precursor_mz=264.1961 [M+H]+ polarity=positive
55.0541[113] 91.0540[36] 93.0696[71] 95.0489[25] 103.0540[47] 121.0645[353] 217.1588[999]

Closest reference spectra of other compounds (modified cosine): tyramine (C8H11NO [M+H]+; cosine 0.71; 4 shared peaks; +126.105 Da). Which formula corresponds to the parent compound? C16H25NO2. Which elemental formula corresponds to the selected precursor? C16H26NO2+. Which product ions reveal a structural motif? 91.0540 = benzyl/tropylium. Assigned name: Emixustat. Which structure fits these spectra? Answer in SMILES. C1CCC(COc2cccc(C(O)CCN)c2)CC1. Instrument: Orbitrap ID-X. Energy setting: merged NCE 15/20/60.
